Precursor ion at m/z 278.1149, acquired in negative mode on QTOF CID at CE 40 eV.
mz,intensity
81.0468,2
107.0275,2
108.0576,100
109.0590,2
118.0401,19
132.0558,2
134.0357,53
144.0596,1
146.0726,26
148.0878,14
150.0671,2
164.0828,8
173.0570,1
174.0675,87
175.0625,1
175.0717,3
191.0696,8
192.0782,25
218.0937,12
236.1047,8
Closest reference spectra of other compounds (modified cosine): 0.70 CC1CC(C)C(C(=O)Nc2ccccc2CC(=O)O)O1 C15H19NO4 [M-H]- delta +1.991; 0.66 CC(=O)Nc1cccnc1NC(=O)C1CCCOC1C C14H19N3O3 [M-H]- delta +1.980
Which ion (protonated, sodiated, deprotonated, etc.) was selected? [M-H]-
Candidate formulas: C13H17N3O4 (+1.0 ppm), C11H19F2N3OS (+1.7 ppm), C10H18FN3O5 (-3.1 ppm), C14H13N7 (-3.8 ppm), C8H18ClN7O2 (+4.0 ppm); 17 CHNOPSFCl formulas within 10 ppm
So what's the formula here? C13H17N3O4
Fragmentation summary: 192.0782 C9H10N3O2-, 174.0675 C9H8N3O-, 146.0726 C8H8N3-, 134.0357 C6H4N3O-, 108.0576 C5H6N3-
Detected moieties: amide, pyridine
Best-matching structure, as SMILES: CC(=O)Nc1ncccc1NC(=O)C1OCCOC1C
